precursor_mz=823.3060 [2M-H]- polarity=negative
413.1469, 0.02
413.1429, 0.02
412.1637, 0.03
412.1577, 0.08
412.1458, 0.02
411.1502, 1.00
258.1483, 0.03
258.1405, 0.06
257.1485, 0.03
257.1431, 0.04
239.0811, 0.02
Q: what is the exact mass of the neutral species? 412.1569. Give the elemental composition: C21H24N4O3S. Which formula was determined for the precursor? C42H47N8O6S2-. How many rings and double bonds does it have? 12. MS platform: Bruker timsTOF Pro 2. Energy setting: 40 eV. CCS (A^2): 280.4.
